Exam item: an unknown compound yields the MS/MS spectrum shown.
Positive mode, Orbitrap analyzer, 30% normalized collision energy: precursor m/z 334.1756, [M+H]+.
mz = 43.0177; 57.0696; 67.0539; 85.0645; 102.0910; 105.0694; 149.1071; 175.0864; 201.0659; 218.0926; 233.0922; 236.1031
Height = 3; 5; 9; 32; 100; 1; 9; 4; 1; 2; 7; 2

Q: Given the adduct [M+H]+, what is the neutral mass? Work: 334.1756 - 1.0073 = 333.1683 Da.
Even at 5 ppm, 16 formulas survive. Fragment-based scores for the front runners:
C15H25F2N3OS -0.9 ppm, 97%
C12H24ClN7O2 +1.0 ppm, 96%
C17H23N3O4 -1.6 ppm, 100%
C10H20FN9O3 +3.0 ppm, 98%
C10H23N9O2S -3.7 ppm, 98%
Fragments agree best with C17H23N3O4, which has 8 rings plus double bonds and a -1.6 ppm error.
Main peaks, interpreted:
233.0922 C12H13N2O3+, loss of C5H11NO
149.1071 C9H13N2+, loss of C8H11NO4
102.0910 C5H12NO+, loss of C12H12N2O3
85.0645 C5H9O+, loss of C12H15N3O3
67.0539 C5H7+, loss of C12H17N3O4
The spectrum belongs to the C17H23N3O4 compound COC(=O)N1CCc2ccc(NC(=O)NC3CCOCC3)cc2C1.
Positional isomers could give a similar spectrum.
